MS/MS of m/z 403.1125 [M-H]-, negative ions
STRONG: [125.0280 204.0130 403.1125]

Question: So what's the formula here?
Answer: C20H21FN2O4S
Question: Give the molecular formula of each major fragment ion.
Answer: 204.0130 C10H6NO2S-
Question: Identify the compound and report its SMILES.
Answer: N(C(=O)c1ccccc1)C1CC2CC1N(S(=O)(=O)c1cc(F)ccc1OC)C2
Question: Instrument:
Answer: Orbitrap ID-X
Question: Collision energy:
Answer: NCE 20/45/60 merged
